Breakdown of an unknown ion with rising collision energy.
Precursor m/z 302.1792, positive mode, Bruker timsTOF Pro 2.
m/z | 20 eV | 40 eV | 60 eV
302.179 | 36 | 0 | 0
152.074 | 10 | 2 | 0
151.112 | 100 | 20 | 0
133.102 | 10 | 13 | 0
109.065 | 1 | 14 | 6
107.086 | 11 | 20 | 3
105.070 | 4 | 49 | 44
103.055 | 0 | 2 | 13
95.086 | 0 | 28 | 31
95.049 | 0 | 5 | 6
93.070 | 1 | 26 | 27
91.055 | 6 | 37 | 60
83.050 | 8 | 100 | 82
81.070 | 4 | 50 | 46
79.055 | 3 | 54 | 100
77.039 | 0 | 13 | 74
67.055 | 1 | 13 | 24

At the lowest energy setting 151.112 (C10H15O+) is the base peak; at the highest, 79.055 (C6H7+) is.
What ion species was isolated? [M+H]+. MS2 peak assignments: 152.074 C5H14NO2S+, 151.112 C10H15O+, 133.102 C10H13+, 109.065 C7H9O+, 107.086 C8H11+, 105.070 C8H9+, 103.055 C8H7+, 95.086 C7H11+. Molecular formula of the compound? C15H27NO3S. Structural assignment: CCS(=O)(=O)CC(C)NC1C2CCOC2C12CCCC2. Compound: N-[1-(ethanesulfonyl)propan-2-yl]-4-oxaspiro[bicyclo[3.2.0]heptane-6,1'-cyclopentan]-7-amine.
